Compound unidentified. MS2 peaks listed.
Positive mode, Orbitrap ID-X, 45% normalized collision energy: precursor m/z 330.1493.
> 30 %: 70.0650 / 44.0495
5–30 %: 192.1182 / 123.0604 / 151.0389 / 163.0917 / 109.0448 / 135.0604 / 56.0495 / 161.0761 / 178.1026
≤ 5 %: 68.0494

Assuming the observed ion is [M+H]+, M is 330.1493 - 1.0073 = 329.1420 Da.
formula_candidates=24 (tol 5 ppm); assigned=C19H20FNO3; error=-2.1 ppm; rdbe=10
Identify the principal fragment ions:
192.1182 C12H15FN+, loss of C7H6O3
163.0917 C11H12F+, loss of C8H9NO3
151.0389 C8H7O3+, loss of C11H14FN
123.0604 C8H8F+, loss of C11H13NO3
109.0448 C7H6F+, loss of C12H15NO3; fluorobenzyl
70.0650 C4H8N+, loss of C15H13FO3
44.0495 C2H6N+, loss of C17H15FO3
Suggested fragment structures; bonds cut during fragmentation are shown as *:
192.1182 *CC1CNCCC1c1ccc(F)cc1
151.0389 *COc1ccc2c(c1)OCO2
123.0604 *CC(*)c1ccc(F)cc1
109.0448 *C(*)c1ccc(F)cc1
Identify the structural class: Piperidines / Phenylpiperidines
Record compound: paroxetine [C19H20FNO3] Fc1ccc(C2CCNCC2COc2ccc3c(c2)OCO3)cc1
